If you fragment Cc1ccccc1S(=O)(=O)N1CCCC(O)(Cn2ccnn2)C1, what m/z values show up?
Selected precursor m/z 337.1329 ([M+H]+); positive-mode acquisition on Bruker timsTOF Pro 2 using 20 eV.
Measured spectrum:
[(91.055,18) <C7H7+> | (94.066,6) <C6H8N+> | (96.081,12) <C6H10N+> | (98.061,5) <C5H8NO+> | (154.111,4) | (155.017,18) <C7H7O2S+> | (238.090,6) <C12H16NO2S+> | (250.090,72) <C13H16NO2S+> | (252.089,5) | (268.101,7) <C13H18NO3S+> | (319.122,17) <C15H19N4O2S+> | (337.133,100) <C15H21N4O3S+>]
Ion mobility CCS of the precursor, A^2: 175.0
